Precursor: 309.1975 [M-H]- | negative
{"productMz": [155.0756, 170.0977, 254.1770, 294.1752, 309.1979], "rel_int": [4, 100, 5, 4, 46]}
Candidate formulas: C20H26N2O (+0.8 ppm), C12H30N4O3S (+2.9 ppm), C15H32FO3P (-8.2 ppm); 16 CHNOPSFCl formulas within 10 ppm
Which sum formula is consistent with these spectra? C20H26N2O
Can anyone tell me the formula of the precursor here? C20H25N2O-
Which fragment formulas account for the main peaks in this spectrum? 294.1752 C19H22N2O-; 254.1770 C17H22N2-; 170.0977 C12H12N-; 155.0756 C11H9N-
Resolved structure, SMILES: C1CN(C(=O)C2(C)CC2)CCC1c1c[nH]c2c(CC)cccc12
Which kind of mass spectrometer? Bruker timsTOF Pro 2
CE: 40 eV
Collision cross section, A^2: 213.3
